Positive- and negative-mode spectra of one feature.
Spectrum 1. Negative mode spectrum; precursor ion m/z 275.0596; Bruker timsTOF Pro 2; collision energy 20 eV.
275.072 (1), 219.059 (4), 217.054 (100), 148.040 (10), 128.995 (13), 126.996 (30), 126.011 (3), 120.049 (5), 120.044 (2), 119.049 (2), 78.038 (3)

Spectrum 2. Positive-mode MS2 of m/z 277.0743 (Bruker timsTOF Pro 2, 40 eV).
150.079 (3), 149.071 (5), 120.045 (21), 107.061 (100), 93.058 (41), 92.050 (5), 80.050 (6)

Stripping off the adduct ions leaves 276.0669 from 275.0596 as [M-H]-, 276.0670 from 277.0743 as [M+H]+.
Question: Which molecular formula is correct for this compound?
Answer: C14H13ClN2O2
Question: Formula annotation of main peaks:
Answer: from the [M-H]- precursor, 148.040 C8H6NO2-, 126.996 C6H4ClO-
Question: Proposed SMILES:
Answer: O=C(COc1ccc(Cl)cc1)NCc1cccnc1
